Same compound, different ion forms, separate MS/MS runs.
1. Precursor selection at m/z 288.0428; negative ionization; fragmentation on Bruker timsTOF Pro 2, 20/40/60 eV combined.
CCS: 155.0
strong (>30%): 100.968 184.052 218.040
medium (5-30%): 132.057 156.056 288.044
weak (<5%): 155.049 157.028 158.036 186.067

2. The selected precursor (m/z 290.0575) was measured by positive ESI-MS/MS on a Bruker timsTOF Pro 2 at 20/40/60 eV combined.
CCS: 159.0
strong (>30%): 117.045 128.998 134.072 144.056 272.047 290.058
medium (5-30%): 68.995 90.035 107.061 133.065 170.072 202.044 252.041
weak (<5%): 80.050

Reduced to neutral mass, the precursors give 289.0501 from 288.0428 as [M-H]-, 289.0502 from 290.0575 as [M+H]+.
formula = C11H10F3N3OS
fragments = from the [M+H]+ precursor, 272.047 C11H9F3N3S+, 202.044 C10H8N3S+, 134.072 C7H8N3+, 128.998 C3H4F3S+, 68.995 CF3+
smiles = CC(SC(F)(F)F)C(=O)Nc1cccc2cn[nH]c12
